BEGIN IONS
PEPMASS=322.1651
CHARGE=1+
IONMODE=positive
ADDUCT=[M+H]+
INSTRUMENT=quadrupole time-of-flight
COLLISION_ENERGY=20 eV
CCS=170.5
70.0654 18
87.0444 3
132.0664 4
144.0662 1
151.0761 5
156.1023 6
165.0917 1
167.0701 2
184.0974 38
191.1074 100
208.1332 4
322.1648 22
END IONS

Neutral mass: 321.1576
Which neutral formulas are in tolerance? C17H23NO5 (+0.6 ppm), C14H24FNO6 (-2.9 ppm), C12H24ClN5O3 (+3.3 ppm), C15H28FNOS2 (-5.6 ppm), C15H22F3NO3 (+8.2 ppm); 28 CHNOPSFCl formulas within 10 ppm
Neutral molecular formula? C17H23NO5
What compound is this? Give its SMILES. COc1ccc(C2CCCN2C(=O)C2COCCO2)c(OC)c1
Can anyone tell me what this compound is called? 2-(2,4-dimethoxyphenyl)-1-(1,4-dioxane-2-carbonyl)pyrrolidine
